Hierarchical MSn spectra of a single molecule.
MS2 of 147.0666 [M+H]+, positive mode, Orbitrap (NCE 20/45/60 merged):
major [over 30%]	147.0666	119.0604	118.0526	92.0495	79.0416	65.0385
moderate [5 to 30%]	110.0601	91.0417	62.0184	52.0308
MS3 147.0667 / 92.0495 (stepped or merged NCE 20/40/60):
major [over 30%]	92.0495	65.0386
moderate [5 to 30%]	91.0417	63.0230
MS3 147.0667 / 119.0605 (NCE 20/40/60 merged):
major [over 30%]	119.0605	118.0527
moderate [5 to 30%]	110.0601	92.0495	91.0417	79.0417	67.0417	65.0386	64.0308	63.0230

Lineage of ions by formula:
C7H7N4+, minus CHN3 gives C6H6N+
C7H7N4+, minus N2 gives C7H7N2+
Predicted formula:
C7H6N4
What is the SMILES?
c1cncc(-c2cn[nH]n2)c1
